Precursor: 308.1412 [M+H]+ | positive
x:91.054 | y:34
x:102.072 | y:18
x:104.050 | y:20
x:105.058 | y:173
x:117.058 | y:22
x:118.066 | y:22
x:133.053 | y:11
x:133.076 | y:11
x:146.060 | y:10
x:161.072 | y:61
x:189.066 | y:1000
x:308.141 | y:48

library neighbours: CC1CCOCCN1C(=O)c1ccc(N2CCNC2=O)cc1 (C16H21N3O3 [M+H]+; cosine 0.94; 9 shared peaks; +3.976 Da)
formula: C15H18FN3O3
precursor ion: C15H19FN3O3+
fragments: 161.072 C9H9N2O+, 105.058 C7H7N+
smiles: O=C1NCCN1c1ccc(C(=O)N2CC(F)CC2CO)cc1
instrument: Bruker timsTOF Pro 2
collision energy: 20/40/60 eV combined
ccs: 173.3
